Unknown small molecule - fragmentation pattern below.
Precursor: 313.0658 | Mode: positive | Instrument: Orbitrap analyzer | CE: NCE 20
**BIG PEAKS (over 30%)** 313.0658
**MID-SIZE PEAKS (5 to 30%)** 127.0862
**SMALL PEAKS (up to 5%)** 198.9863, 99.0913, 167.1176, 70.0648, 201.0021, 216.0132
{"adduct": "[M+H]+", "formula": "C12H17BrN4O", "smiles": "O=C1NCCCC1N1CC(Cn2cc(Br)cn2)C1", "name": "3-{3-[(4-bromo-1H-pyrazol-1-yl)methyl]azetidin-1-yl}piperidin-2-one"}
